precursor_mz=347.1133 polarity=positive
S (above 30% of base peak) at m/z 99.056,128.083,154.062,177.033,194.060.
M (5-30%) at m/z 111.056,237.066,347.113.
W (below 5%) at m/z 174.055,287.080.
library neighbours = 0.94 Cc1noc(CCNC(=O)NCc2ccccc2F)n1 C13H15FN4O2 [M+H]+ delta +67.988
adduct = [M+H]+
formula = C14H14F4N4O2
groups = urea; benzene ring; trifluoromethyl; aryl fluoride
smiles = FC(F)(F)c1cc(F)ccc1CNC(=O)NCCc1nc(C)no1
instrument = Bruker timsTOF Pro 2
collision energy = 20 eV
ccs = 171.6
